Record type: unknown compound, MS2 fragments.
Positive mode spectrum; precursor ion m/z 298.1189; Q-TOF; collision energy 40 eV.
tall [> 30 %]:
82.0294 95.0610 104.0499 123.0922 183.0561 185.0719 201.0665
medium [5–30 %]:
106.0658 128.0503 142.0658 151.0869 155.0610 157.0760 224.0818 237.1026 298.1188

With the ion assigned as [M+H]+, the free molecule has mass 298.1189 - 1.0073 = 297.1116.
Within 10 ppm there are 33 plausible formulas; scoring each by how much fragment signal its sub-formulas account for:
C16H15N3O3 +0.9 ppm, 100%
C10H16N7O2P +4.4 ppm, 100%
C9H12FN9O2 +6.1 ppm, 100%
Parsimony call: C16H15N3O3 (+0.9 ppm, RDBE 11) beats C10H16N7O2P, which covers the fragments equally but needs more heteroatom kinds.
Fragment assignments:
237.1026 C15H13N2O+, loss of CH3NO2
224.0818 C13H10N3O+, loss of C3H6O2 (methyl acetate or propionic acid)
185.0719 C11H9N2O+, loss of C5H7NO2
183.0561 C11H7N2O+, loss of C5H9NO2
157.0760 C10H9N2+, loss of C6H7NO3
155.0610 C10H7N2+, loss of C6H9NO3
82.0294 C4H4NO+, loss of C12H12N2O2
Substructures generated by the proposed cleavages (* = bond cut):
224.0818 *CCN(*)C(=O)c1cnc(-c2ccccc2)nc1
185.0719 *C(=O)c1cnc(-c2ccccc2)nc1
183.0561 *C(=O)c1cnc(-c2ccccc2)nc1
157.0760 *c1cnc(-c2ccccc2)nc1
Final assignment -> 1-(2-phenylpyrimidine-5-carbonyl)pyrrolidine-2-carboxylic acid, C16H15N3O3, O=C(O)C1CCCN1C(=O)c1cnc(-c2ccccc2)nc1
